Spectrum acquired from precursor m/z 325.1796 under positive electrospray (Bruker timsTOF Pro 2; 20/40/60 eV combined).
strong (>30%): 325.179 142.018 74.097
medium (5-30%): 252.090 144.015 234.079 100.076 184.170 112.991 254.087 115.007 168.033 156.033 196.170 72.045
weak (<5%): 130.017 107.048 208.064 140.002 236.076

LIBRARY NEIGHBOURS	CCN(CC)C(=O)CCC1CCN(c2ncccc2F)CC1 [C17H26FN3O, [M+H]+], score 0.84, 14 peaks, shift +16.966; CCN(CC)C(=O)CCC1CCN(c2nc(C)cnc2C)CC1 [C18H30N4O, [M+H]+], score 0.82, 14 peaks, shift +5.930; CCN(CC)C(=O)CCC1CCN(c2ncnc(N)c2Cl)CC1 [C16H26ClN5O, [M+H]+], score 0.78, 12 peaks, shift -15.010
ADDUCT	[M+H]+
FORMULA	C16H25ClN4O
SMILES	CCN(CC)C(=O)CCC1CCN(c2ncc(Cl)cn2)CC1
